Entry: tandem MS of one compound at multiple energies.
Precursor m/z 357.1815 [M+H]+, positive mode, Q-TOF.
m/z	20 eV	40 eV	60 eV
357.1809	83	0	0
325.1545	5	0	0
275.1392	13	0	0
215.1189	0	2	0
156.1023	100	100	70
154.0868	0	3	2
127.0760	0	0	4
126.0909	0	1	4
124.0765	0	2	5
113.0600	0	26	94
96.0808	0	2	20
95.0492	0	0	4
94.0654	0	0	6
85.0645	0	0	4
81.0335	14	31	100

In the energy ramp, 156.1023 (C8H14NO2+) starts as the base peak and 81.0335 (C5H5O+) ends as it.
formula	C20H24N2O4
smiles	c1coc(CN(C(=O)CN2CCC(C(=O)OC)CC2)c2ccccc2)c1
